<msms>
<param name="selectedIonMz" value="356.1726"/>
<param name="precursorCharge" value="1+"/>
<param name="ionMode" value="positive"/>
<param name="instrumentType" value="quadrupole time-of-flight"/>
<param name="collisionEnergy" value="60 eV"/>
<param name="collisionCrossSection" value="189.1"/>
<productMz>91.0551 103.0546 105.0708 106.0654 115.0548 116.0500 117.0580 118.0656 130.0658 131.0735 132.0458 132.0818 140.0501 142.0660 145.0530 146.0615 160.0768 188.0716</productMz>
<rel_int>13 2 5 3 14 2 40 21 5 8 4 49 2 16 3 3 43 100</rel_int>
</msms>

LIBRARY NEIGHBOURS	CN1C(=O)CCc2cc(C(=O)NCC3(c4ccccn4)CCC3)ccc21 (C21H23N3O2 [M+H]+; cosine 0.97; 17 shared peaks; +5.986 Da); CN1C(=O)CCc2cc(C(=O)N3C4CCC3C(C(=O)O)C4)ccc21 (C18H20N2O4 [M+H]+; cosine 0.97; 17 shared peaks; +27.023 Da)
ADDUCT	[M+H]+
FORMULA	C18H21N5O3
FRAGMENTS	188.0716 C11H10NO2+, 160.0768 C10H10NO+, 132.0818 C9H10N+, 118.0656 C8H8N+, 117.0580 C8H7N+
SMILES	c12cc(C(=O)N3CCCCC3c3nc(=O)[nH][nH]3)ccc1N(C)C(=O)CC2
NAME	1-methyl-6-[2-(5-oxo-2,5-dihydro-1H-1,2,4-triazol-3-yl)piperidine-1-carbonyl]-1,2,3,4-tetrahydroquinolin-2-one
